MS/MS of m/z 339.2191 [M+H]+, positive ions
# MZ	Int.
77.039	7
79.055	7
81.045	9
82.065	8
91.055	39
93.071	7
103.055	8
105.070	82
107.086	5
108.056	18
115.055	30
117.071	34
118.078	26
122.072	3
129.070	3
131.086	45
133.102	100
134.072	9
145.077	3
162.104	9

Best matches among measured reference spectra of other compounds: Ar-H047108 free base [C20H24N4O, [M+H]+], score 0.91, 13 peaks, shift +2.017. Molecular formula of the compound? C20H26N4O. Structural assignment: Cc1cc(C)cc(C(C)NC(=O)C2CCN(c3cnccn3)CC2)c1. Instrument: Bruker timsTOF Pro 2. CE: 60 eV. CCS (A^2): 175.4.
